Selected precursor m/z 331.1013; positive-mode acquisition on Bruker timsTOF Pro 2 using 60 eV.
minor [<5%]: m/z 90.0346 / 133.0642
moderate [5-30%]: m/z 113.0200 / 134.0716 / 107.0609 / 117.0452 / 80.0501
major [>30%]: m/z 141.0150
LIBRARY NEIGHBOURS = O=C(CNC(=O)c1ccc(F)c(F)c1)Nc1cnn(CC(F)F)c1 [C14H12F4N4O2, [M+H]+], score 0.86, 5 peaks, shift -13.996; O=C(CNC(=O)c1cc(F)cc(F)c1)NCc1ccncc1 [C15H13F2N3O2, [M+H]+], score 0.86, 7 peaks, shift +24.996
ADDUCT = [M+H]+
NEUTRAL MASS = 330.0928
FORMULA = C16H12F2N4O2
SMILES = O=C(CNC(=O)c1ccc(F)cc1F)Nc1ccc2c[nH]nc2c1
NAME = 2-[(2,4-difluorophenyl)formamido]-N-(2H-indazol-6-yl)acetamide
